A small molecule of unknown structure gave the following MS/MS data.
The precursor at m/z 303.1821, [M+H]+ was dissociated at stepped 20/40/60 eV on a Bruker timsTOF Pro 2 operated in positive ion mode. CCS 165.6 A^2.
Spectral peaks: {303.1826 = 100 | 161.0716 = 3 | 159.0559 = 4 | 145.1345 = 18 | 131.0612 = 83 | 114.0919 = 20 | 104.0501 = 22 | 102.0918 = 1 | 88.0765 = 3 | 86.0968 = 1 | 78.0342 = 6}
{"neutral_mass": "302.1743", "precursor_ion": "C16H23N4O2+", "fragments": "145.1345 C7H17N2O+; 131.0612 C8H7N2+; 114.0919 C6H12NO+; 104.0501 C7H6N+; 78.0342 C5H4N+", "formula": "C16H22N4O2", "rdbe": "8", "groups": "amide, tertiary amine, pyridine, morpholine, pyrazole", "smiles": "CN1CCOC(CN(C)C(=O)Cc2cnn3ccccc23)C1"}
